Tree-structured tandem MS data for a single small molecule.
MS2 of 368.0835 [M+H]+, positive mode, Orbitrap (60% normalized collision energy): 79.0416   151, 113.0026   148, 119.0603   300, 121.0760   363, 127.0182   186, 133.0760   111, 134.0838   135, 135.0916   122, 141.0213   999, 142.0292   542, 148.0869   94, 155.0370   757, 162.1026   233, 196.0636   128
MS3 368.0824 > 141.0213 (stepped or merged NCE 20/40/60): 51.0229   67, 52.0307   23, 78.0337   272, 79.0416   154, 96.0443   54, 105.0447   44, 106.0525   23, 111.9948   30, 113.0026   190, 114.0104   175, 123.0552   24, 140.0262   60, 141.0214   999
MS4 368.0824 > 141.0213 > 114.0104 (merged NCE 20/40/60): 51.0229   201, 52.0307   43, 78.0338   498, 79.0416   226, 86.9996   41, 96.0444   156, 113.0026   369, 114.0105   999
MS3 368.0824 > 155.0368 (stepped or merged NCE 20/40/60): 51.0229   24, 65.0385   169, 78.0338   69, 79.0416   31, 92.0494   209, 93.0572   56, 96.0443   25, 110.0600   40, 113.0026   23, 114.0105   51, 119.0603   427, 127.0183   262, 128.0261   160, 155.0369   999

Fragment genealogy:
C16H19ClN3O3S+ -(C10H13NO3S)-> C6H6ClN2+ -(CHN)-> C5H5ClN+
C16H19ClN3O3S+ -(C9H11NO3S)-> C7H8ClN2+
Best-fit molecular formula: C16H18ClN3O3S
Write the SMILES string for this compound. COc1ccc(S(=O)(=O)N2CCN(c3ccncc3Cl)CC2)cc1
